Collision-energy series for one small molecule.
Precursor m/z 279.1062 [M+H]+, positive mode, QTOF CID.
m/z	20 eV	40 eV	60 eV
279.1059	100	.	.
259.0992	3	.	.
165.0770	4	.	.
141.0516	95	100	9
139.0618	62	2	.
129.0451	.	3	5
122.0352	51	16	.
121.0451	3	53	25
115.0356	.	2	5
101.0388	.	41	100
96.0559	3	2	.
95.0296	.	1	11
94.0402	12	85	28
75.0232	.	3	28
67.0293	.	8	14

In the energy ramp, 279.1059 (C13H13F2N4O+) starts as the base peak and 101.0388 (C8H5+) ends as it.
Fragments	141.0516 C8H7F2+, 139.0618 C5H7N4O+, 122.0352 C5H4N3O+, 121.0451 C8H6F+, 101.0388 C8H5+, 95.0296 C6H4F+, 94.0402 C4H4N3+, 75.0232 C6H3+
Formula	C13H12F2N4O
Smiles	C(C)(NC(=O)c1nccnc1N)c1ccc(F)cc1F
